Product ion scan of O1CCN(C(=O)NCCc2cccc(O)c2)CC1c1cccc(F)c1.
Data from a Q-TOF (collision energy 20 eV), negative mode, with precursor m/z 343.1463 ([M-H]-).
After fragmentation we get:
137.0409 140
150.0729 47
162.0562 1000
180.0833 229
205.0991 86
343.1467 487
CCS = 178.7
